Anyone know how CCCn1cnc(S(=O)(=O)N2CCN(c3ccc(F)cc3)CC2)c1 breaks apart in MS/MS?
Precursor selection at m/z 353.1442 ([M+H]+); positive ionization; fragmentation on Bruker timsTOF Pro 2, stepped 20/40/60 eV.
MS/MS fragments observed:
s, > 30 % at m/z 138.072, 353.145.
m, 5–30 % at m/z 179.098, 180.106.
w, ≤ 5 % at m/z 123.048.
Ion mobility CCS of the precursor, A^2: 180.8
